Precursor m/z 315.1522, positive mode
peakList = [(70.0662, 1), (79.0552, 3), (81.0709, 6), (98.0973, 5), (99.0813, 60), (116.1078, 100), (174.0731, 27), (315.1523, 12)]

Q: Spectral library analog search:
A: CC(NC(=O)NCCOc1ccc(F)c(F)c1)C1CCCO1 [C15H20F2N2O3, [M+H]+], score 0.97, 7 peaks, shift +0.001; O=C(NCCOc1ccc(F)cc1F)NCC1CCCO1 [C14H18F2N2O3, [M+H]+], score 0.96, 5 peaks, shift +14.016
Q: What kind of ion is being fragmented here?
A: [M+H]+
Q: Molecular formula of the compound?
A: C15H20F2N2O3
Q: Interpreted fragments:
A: 174.0731 C8H10F2NO+, 116.1078 C6H14NO+, 99.0813 C6H11O+, 98.0973 C6H12N+, 81.0709 C6H9+
Q: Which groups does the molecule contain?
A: urea, benzene ring, aryl fluoride
Q: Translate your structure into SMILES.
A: CC(NC(=O)NCCOc1ccc(F)cc1F)C1CCCO1
Q: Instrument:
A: Bruker timsTOF Pro 2
Q: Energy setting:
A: stepped 20/40/60 eV
Q: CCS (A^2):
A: 168.9
